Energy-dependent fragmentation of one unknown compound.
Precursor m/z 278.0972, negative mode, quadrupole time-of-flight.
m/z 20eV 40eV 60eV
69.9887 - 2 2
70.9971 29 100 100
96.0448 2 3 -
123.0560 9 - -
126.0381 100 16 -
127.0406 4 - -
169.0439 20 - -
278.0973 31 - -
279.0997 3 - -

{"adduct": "[M-H]-", "fragments": "169.0439 C7H9N2OS-, 126.0381 C6H8NS-", "formula": "C13H17N3O2S", "smiles": "CCc1nc(C)c(C(=O)NCc2c(C)noc2C)s1"}
